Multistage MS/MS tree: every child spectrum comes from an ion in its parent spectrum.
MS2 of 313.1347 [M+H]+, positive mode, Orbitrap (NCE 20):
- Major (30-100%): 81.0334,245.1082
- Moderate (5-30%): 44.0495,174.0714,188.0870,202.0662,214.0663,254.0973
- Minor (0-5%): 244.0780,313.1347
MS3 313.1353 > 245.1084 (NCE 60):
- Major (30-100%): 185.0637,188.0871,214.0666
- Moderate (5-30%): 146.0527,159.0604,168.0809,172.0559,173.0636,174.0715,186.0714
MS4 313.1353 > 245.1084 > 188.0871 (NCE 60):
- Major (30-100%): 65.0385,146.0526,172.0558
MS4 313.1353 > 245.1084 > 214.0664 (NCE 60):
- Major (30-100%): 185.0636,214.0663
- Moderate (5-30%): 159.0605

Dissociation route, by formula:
C18H18FN2O2+ -(C4H4O)-> C14H14FN2O+ -(C2H3NO)-> C12H11FN+
C18H18FN2O2+ -(C4H4O)-> C14H14FN2O+ -(CH5N)-> C13H9FNO+
{"formula": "C18H17FN2O2", "smiles": "c1coc(CN(C)C(=O)Cc2cccn2-c2ccc(F)cc2)c1", "name": "2-[1-(4-FLUOROPHENYL)-1H-PYRROL-2-YL]-N-[(FURAN-2-YL)METHYL]-N-METHYLACETAMIDE"}
